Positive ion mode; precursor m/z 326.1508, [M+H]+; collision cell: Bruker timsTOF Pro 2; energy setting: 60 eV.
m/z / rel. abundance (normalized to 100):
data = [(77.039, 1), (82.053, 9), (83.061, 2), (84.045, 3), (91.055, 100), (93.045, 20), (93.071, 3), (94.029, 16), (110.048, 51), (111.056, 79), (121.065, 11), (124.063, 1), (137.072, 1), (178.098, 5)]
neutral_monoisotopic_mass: 325.1426. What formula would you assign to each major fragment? 111.056 C5H7N2O+, 110.048 C5H6N2O+, 94.029 C5H4NO+, 93.045 C5H5N2+, 91.055 C7H7+. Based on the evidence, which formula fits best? C18H19N3O3. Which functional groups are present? amide, methoxy, nitrile, benzene ring, pyridine. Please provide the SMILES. N#CCCCOc1cccnc1NC(=O)Cc1ccccc1OC.
